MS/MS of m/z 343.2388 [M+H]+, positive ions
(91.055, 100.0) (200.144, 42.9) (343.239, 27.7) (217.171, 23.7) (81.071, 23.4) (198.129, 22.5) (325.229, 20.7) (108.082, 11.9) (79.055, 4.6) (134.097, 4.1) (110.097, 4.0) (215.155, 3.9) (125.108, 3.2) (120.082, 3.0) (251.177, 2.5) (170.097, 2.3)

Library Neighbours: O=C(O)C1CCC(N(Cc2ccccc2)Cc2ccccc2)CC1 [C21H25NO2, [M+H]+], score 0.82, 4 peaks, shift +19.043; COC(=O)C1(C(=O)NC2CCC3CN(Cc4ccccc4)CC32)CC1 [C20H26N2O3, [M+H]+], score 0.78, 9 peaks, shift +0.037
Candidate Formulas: C16H33F3N2S (-0.4 ppm), C21H30N2O2 (+2.3 ppm), C20H35ClO2 (-3.0 ppm), C10H30N8O5 (-7.0 ppm), C18H31F5 (-9.0 ppm); 21 CHNOPSFCl formulas within 10 ppm
Formula: C21H30N2O2
Fragments: 217.171 C14H21N2+, 200.144 C14H18N+, 198.129 C14H16N+, 91.055 C7H7+, 81.071 C6H9+
Smiles: O=C(NC1CCC2CN(Cc3ccccc3)CC21)C1CCC(O)CC1
Instrument: Bruker timsTOF Pro 2
Collision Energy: 40 eV
Ccs: 190.5
